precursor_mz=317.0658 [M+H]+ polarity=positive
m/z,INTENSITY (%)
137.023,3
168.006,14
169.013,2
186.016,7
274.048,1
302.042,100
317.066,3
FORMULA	C16H12O7
NEUTRAL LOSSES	CH3 (a methyl radical) to 302.042
CLASS	O-methylated flavonoids
NP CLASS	Shikimates and Phenylpropanoids > Flavonoids > Flavones
NAME	6-Methoxyluteolin
SMILES	COc1c(O)cc2oc(-c3ccc(O)c(O)c3)cc(=O)c2c1O
REPORTED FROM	Salvia rosmarinus, Aloysia citrodora, Tanacetum parthenium and others
INSTRUMENT	Orbitrap ID-X
COLLISION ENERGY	45% (normalized)
